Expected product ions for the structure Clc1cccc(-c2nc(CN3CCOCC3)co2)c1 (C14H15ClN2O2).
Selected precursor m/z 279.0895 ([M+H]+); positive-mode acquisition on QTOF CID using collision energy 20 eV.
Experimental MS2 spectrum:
- high (>30%): 192.022 [C10H7ClNO+]	279.090 [C14H16ClN2O2+]
- mid (5-30%): 137.016	164.027 [C9H7ClN+]
